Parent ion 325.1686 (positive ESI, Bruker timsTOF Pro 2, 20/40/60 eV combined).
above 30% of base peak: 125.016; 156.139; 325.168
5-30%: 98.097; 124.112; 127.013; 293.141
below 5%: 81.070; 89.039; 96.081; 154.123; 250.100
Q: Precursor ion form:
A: [M+H]+
Q: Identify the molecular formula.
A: C17H25ClN2O2
Q: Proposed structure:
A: C1CN(CCOC)CCC1CNC(=O)Cc1ccccc1Cl
